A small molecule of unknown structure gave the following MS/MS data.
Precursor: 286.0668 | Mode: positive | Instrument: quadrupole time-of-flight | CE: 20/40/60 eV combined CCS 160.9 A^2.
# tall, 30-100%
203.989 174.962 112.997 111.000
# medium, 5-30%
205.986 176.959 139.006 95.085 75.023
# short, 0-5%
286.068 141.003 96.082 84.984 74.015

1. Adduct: [M+H]+
2. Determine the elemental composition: C13H16ClNO2S
3. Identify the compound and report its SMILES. CC1=C(C)CN(S(=O)(=O)c2ccc(Cl)cc2)CC1
